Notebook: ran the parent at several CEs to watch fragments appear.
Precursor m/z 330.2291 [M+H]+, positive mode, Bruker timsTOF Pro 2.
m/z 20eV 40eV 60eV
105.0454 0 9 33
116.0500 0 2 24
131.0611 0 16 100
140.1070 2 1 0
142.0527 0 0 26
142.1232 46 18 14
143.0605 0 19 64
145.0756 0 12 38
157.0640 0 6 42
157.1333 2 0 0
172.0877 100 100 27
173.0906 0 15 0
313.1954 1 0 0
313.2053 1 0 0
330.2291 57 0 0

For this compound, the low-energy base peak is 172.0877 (C10H10N3+) and the high-energy base peak is 131.0611 (C8H7N2+).
1. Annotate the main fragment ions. 172.0877 C10H10N3+; 145.0756 C9H9N2+; 143.0605 C9H7N2+; 142.1232 C8H16NO+; 142.0527 C9H6N2+; 131.0611 C8H7N2+; 105.0454 C6H5N2+
2. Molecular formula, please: C18H27N5O
3. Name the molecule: 2-{4-[({[1-methyl-3-(pyridin-3-yl)-1H-pyrazol-4-yl]methyl}amino)methyl]piperidin-1-yl}ethan-1-ol
4. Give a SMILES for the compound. Cn1cc(CNCC2CCN(CCO)CC2)c(-c2cccnc2)n1
